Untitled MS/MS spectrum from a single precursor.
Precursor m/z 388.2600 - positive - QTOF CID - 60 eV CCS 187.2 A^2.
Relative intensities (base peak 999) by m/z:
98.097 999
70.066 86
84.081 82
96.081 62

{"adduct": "[M+H]+", "formula": "C22H33N3O3", "smiles": "CC=Cc1ccc(OCC(=O)N2CCN(C3CCCN(C)C3)CC2)c(OC)c1"}
